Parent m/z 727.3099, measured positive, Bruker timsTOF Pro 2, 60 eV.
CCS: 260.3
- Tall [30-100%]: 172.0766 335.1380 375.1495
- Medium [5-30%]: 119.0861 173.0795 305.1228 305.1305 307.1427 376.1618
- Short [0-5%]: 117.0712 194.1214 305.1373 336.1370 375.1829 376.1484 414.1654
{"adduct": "[2M+Na]+", "formula": "C18H22F2N2O3", "smiles": "O=C(NC1CCN(c2ccccc2OC(F)F)C1)C1CC2CCC1O2", "name": "N-{1-[2-(difluoromethoxy)phenyl]pyrrolidin-3-yl}-7-oxabicyclo[2.2.1]heptane-2-carboxamide"}
